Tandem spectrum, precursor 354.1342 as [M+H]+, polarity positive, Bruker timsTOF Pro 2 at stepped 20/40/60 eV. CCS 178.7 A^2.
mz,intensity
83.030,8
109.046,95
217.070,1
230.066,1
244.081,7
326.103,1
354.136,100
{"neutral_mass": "353.1264", "precursor_ion": "C16H16F4N5+", "fragments": "244.081 C9H9F3N5+; 109.046 C7H6F+", "diagnostic_ions": "109.046 = fluorobenzyl", "formula": "C16H15F4N5", "rdbe": "10", "groups": "aniline nitrogen, benzene ring, pyrimidine, trifluoromethyl, aryl fluoride", "smiles": "CCN(Cc1cccc(F)c1)c1cc(C)nc2nc(C(F)(F)F)nn12"}
